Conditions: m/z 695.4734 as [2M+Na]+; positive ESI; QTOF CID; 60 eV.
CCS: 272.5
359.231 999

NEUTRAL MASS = 336.2413
FORMULA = C19H32N2O3
